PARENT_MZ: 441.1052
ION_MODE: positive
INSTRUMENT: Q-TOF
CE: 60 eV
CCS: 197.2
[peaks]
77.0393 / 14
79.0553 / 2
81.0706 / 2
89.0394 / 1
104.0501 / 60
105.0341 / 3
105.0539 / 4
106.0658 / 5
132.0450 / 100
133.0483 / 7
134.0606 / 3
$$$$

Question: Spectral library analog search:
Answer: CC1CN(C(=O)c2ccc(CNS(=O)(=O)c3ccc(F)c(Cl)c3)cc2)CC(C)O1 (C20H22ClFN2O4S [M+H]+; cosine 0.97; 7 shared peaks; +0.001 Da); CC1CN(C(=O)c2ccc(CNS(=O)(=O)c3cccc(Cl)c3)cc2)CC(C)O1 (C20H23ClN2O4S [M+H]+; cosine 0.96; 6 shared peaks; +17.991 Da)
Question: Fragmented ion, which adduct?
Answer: [M+H]+
Question: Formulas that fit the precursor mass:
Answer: C20H22ClFN2O4S (+1.5 ppm), C20H16F4N2O5 (-3.7 ppm), C29H13FN2O2 (+4.1 ppm), C13H25FO13S (-4.7 ppm), C17H26Cl2N2O5S (+9.0 ppm); 319 CHNOPSFCl formulas within 10 ppm
Question: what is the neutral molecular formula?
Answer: C20H22ClFN2O4S
Question: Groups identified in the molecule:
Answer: amide; sulfonamide; benzene ring; aryl fluoride; aryl chloride
Question: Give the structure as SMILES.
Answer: O=C(NCC1CCCCO1)c1ccc(CNS(=O)(=O)c2ccc(F)c(Cl)c2)cc1
